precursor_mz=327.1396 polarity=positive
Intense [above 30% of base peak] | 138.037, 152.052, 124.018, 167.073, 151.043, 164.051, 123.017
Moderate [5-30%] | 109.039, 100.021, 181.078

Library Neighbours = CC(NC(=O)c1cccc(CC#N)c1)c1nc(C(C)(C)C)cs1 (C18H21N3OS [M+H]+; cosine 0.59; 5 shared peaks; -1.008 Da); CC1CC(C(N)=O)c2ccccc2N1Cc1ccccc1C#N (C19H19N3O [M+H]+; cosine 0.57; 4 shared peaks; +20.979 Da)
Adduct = [M+H]+
Formula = C16H18N6S
Fragments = 152.052 C8H10NS+, 138.037 C7H8NS+
Smiles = CCSc1cccc(CNc2ncnc(-n3cccn3)c2N)c1
Instrument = Bruker timsTOF Pro 2
Collision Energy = 60 eV
Ccs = 171.8
